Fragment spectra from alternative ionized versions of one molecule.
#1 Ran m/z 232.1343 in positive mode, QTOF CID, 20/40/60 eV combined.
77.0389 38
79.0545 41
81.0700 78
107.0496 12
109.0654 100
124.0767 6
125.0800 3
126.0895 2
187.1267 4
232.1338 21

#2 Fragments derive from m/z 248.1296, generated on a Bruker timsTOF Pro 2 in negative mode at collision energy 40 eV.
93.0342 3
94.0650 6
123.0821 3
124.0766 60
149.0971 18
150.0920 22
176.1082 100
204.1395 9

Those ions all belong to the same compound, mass 249.1376 from 232.1343 as [M+H-H2O]+, 249.1369 from 248.1296 as [M-H]-.
Molecular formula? C14H19NO3. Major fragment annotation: from the [M-H]- precursor, 204.1395 C13H18NO-; 176.1082 C11H14NO-; 150.0920 C9H12NO-; 149.0971 C10H13O-; 124.0766 C7H10NO-. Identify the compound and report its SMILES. OC(=O)C1CC1C1CC1NC(=O)C12CCCC1C2.
